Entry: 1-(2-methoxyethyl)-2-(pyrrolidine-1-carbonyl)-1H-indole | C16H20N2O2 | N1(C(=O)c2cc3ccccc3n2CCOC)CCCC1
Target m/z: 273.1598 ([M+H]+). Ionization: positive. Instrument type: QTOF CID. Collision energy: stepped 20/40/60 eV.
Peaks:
<pre>
(70.065 2)
(89.039 4)
(91.054 5)
(98.060 99)
(98.097 38)
(115.055 37)
(116.052 12)
(130.065 7)
(140.050 4)
(142.066 17)
(144.045 4)
(144.081 7)
(154.066 6)
(159.068 2)
(170.061 53)
(172.075 6)
(174.092 9)
(202.087 50)
(241.134 100)
(273.160 52)
</pre>
Ion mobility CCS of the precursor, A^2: 162.2
